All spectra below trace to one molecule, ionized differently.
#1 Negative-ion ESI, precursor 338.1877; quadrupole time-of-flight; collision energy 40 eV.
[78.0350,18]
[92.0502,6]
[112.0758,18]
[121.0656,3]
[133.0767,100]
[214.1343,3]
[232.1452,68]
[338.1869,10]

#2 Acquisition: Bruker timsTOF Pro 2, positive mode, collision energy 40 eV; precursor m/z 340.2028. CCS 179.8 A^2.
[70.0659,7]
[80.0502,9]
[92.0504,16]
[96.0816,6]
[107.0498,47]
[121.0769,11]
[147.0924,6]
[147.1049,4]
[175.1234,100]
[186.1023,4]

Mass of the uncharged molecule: 339.1950 from 338.1877 as [M-H]-; 339.1955 from 340.2028 as [M+H]+.
1. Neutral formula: C20H25N3O2
2. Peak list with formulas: from the [M+H]+ precursor, 175.1234 C11H15N2+, 121.0769 C7H9N2+, 107.0498 C7H7O+, 92.0504 C6H6N+, 80.0502 C5H6N+
3. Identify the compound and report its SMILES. O=C(CCc1ccc(O)cc1)NC1CCN(Cc2ccncc2)CC1
